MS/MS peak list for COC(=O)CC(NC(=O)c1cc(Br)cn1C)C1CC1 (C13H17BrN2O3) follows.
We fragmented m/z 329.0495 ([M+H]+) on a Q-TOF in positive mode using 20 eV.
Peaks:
strong, over 30%: 85.0653 [C5H9O+],127.0764 [C7H11O2+],202.9823 [C6H8BrN2O+],185.9559 [C6H5BrNO+]
medium, 5 to 30%: 255.0122 [C10H12BrN2O+],329.0500 [C13H18BrN2O3+],159.9763 [C5H7BrN+],95.0499 [C6H7O+],299.0194,67.0547 [C5H7+]
weak, up to 5%: 297.0198,281.9969
CCS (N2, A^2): 167.4
